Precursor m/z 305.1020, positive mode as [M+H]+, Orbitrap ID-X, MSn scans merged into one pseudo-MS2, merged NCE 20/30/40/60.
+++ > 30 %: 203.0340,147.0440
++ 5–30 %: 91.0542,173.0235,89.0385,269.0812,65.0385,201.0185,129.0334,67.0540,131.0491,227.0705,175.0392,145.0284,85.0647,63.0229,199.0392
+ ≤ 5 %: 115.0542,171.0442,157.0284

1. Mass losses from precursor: H4O2 (two waters) to 269.0812
2. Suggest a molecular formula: C16H16O6
3. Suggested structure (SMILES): CC(C)(O)C(O)COc1c2occc2cc2ccc(=O)oc12
4. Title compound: Heraclenol
5. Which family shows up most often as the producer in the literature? Rutaceae
